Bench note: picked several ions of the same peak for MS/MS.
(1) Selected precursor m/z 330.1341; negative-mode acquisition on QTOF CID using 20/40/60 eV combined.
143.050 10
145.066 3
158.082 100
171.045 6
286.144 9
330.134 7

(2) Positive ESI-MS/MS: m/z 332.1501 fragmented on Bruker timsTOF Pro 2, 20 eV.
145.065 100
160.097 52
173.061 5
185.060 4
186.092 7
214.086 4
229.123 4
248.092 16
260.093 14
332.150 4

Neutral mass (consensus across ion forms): 331.1414 from 330.1341 as [M-H]-; 331.1428 from 332.1501 as [M+H]+
Question: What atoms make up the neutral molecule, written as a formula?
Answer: C18H21NO5
Question: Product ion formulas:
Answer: from the [M+H]+ precursor, 260.093 C14H14NO4+, 248.092 C13H14NO4+, 186.092 C12H12NO+, 160.097 C7H14NO3+, 145.065 C10H9O+
Question: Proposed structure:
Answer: CC(C(=O)N(CC(=O)O)C1CCOCC1)c1cc2ccccc2o1
